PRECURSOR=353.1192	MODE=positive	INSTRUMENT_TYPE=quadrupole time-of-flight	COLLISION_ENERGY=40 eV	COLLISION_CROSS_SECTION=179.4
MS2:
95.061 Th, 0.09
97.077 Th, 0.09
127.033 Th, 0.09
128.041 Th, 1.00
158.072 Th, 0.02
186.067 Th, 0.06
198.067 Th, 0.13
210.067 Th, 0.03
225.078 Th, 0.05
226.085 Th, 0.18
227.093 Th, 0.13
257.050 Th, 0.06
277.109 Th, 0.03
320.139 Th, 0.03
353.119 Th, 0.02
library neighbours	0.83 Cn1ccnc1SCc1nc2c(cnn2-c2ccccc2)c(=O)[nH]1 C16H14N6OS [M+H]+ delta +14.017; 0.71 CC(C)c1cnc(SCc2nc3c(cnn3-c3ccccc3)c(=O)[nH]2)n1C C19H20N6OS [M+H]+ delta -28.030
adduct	[M+H]+
formula	C17H16N6OS
smiles	Cc1nc(SCc2nc3c(cnn3-c3ccccc3)c(=O)[nH]2)[nH]c1C
